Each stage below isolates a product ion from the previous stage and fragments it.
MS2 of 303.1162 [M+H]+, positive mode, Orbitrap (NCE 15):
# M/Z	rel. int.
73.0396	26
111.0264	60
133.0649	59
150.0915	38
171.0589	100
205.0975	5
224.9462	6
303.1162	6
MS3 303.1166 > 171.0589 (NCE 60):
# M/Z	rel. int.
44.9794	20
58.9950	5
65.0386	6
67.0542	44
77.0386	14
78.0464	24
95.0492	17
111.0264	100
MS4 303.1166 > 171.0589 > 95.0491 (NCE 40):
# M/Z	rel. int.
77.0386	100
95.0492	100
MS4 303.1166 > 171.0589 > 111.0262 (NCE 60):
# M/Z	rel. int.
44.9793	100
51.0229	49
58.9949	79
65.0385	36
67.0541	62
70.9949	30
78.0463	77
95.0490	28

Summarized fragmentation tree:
C16H19N2O2S+ -(C9H8O)-> C7H11N2OS+ -(CH4N2O)-> C6H7S+
Which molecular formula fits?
C16H18N2O2S
What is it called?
1-[(1R,2S)-2-hydroxy-2,3-dihydro-1H-inden-1-yl]-3-[(5-methylthiophen-2-yl)methyl]urea
Molecular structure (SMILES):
Cc1ccc(CNC(=O)NC2c3ccccc3CC2O)s1
